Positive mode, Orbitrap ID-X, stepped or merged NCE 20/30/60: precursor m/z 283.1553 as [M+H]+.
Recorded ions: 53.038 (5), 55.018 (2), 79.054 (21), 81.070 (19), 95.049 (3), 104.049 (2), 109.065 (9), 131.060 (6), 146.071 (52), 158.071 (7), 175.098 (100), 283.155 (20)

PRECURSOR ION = C16H19N4O+
FRAGMENTS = 175.098 C9H11N4+; 146.071 C8H8N3+; 79.054 C6H7+
FORMULA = C16H18N4O
GROUPS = amide; benzene ring
SMILES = O=C(NCc1nncn1-c1ccccc1)C1CC12CCC2
